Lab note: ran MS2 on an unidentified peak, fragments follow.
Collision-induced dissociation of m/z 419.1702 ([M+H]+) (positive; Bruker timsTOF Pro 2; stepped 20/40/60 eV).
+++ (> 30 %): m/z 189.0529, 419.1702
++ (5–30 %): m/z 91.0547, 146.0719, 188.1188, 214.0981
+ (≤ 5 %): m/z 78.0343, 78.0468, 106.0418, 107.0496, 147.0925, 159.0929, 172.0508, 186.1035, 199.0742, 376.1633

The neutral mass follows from [M+H]+ as 419.1702 - 1.0073 = 418.1629 Da.
formula_candidates=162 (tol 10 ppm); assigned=C21H21F3N4O2; error=+3.0 ppm; rdbe=12
Fragments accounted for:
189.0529 C9H8F3O+, loss of C12H14N4O
172.0508 C9H6N3O+, loss of C12H16F3NO
107.0496 C7H7O+, loss of C14H15F3N4O
91.0547 C7H7+, loss of C14H15F3N4O2; benzyl/tropylium
78.0343 C5H4N+, loss of C16H18F3N3O2
Which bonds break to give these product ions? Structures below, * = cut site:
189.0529 *Cc1cccc(OCC(F)(F)F)c1
172.0508 *C(=O)c1cnn(-c2ccccn2)c1*
91.0547 *Cc1cccc(*)c1
78.0343 *c1ccccn1
Conclusion: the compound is CC(C)c1c(C(=O)NCc2cccc(OCC(F)(F)F)c2)cnn1-c1ccccn1, formula C21H21F3N4O2.
